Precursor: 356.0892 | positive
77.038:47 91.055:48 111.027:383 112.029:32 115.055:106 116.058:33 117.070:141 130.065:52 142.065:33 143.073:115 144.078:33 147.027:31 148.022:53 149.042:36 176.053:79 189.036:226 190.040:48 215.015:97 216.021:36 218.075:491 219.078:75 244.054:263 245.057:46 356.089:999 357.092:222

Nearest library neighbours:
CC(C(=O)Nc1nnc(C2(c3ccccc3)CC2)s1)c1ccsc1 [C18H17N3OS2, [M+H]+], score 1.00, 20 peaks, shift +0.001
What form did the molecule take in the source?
[M+H]+
Predicted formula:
C18H17N3OS2
Formula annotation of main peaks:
244.054 C12H10N3OS+; 218.075 C11H12N3S+; 215.015 C10H5N3OS+; 117.070 C9H9+; 115.055 C9H7+; 111.027 C6H7S+; 91.055 C7H7+; 77.038 C6H5+
Which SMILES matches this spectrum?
CC(C(=O)Nc1nnc(C2(c3ccccc3)CC2)s1)c1cccs1
Instrument:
Bruker timsTOF Pro 2
Energy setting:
stepped 20/40/60 eV
CCS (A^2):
185.8
